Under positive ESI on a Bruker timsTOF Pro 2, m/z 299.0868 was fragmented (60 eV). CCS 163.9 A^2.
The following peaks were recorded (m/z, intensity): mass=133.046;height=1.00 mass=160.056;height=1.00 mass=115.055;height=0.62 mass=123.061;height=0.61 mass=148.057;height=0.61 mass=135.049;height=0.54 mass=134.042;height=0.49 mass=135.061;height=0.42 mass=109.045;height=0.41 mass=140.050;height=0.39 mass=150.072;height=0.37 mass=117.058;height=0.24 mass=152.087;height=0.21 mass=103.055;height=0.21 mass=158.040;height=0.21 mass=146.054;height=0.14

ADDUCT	[M+H]+
NEUTRAL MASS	298.0787
FORMULA	C13H15FN2O3S
NAME	1-(7-fluoro-1,2,3,4-tetrahydroisoquinoline-2-carbonyl)cyclopropane-1-sulfonamide
SMILES	NS(=O)(=O)C1(C(=O)N2CCc3ccc(F)cc3C2)CC1
